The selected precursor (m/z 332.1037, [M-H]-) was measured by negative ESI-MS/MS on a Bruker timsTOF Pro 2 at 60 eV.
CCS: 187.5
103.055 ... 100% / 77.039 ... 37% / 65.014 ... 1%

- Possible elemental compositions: C19H15N3O3 (-1.1 ppm), C12H15N9OS (-3.2 ppm), C12H20FN5OS2 (+4.9 ppm), C11H19F4N3O2S (-7.3 ppm); 70 CHNOPSFCl formulas within 10 ppm
- Which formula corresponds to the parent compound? C19H15N3O3
- Formula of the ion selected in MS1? C19H14N3O3-
- Give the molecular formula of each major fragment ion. 103.055 C8H7-; 77.039 C6H5-
- Inferred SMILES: C(C(=O)Nc1ccnn1-c1ccccc1)C1OC(=O)c2ccccc21
